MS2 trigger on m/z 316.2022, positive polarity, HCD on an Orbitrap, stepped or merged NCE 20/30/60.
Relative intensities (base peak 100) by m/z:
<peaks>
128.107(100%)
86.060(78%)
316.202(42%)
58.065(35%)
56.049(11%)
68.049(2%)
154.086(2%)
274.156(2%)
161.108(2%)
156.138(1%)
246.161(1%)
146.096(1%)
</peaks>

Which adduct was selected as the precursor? [M+H]+. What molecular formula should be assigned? C18H25N3O2. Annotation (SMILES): CC(C)N1CCOC(c2nc(-c3ccc(C(C)C)cc3)no2)C1.
